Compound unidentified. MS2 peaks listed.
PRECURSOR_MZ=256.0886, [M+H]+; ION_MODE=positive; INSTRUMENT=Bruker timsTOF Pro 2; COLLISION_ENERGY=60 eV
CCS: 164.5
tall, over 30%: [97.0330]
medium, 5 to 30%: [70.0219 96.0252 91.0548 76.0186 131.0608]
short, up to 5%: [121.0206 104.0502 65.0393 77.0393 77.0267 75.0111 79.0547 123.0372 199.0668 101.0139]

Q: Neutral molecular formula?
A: C14H10FN3O
Q: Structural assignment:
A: Cc1ccc(-c2noc(-c3cncc(F)c3)n2)cc1
